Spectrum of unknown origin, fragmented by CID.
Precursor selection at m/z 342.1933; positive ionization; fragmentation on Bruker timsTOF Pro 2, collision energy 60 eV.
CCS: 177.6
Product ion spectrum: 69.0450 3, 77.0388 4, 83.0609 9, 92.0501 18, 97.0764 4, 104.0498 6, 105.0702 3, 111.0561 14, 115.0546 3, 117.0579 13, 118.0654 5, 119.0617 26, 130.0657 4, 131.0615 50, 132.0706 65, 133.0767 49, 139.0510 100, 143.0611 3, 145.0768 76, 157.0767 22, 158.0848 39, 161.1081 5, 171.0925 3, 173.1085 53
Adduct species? [M+H]+. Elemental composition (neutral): C18H23N5O2. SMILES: CCCn1c(CN2CCN3C(=O)C(=O)NCC3C2)nc2ccccc21.
